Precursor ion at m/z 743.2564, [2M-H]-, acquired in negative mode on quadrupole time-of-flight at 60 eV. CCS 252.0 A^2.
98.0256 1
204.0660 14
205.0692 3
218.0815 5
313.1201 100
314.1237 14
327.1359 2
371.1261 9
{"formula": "C19H20N2O6", "fragments": "371.1261 C19H19N2O6-, 313.1201 C17H17N2O4-, 204.0660 C11H10NO3-", "smiles": "O=C(O)COc1cccc(CNC(=O)C2CC(=O)N(Cc3ccco3)C2)c1", "name": "2-{3-[({1-[(furan-2-yl)methyl]-5-oxopyrrolidin-3-yl}formamido)methyl]phenoxy}acetic acid"}
